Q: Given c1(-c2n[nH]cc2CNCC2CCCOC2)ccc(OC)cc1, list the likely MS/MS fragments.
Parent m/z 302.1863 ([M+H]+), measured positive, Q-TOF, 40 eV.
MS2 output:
• 140.050	6
• 144.069	7
• 145.053	9
• 156.069	5
• 160.076	29
• 170.061	18
• 172.064	26
• 187.087	100
Collision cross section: 169.8
